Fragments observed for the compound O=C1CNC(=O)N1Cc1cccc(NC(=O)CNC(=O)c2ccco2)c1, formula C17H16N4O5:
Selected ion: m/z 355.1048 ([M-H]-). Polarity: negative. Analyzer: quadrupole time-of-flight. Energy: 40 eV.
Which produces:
(79.019 545)
(99.020 482)
(106.029 255)
(147.056 173)
(150.020 999)
(204.078 786)
(230.058 216)
(287.079 429)
Ion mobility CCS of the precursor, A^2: 182.7
